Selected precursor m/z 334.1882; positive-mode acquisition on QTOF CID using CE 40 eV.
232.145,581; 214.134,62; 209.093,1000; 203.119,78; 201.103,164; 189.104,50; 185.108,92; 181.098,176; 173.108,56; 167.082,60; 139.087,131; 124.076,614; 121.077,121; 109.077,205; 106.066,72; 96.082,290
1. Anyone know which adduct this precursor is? [M+H]+
2. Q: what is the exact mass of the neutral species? 333.1801
3. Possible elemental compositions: C8H25ClFN9O2 (+1.6 ppm), C16H23N5O3 (+2.5 ppm), C15H28ClN3O3 (-3.0 ppm), C16H31NO2S2 (+3.9 ppm), C14H22F3N5O (+9.8 ppm); 23 CHNOPSFCl formulas within 10 ppm
4. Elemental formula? C16H23N5O3
5. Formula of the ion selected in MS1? C16H24N5O3+
6. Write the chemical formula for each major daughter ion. 232.145 C13H18N3O+; 209.093 C10H13N2O3+; 124.076 C7H10NO+
7. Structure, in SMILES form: Cc1ccc(NC(=O)C2CCN(CCC(=O)NC(N)=O)CC2)nc1
8. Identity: 1-[3-(carbamoylamino)-3-oxopropyl]-N-(5-methylpyridin-2-yl)piperidine-4-carboxamide
